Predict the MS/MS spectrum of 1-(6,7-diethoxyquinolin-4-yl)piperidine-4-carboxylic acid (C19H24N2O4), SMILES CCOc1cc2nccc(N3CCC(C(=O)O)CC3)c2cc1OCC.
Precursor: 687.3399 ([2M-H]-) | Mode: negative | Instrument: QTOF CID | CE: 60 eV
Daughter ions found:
m/z=343.1655 | relInt=100
m/z=299.1766 | relInt=45
m/z=215.0821 | relInt=31
m/z=315.1341 | relInt=6
